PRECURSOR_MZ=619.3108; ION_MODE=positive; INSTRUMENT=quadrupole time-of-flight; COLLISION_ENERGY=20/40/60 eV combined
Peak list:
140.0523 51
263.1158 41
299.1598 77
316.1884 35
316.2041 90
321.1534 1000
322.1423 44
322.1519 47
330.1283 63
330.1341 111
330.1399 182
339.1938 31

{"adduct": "[2M+Na]+", "formula": "C14H20F2N4O", "smiles": "Cc1nc(C)n(C2CN(C(=O)C3CCCCC3(F)F)C2)n1"}
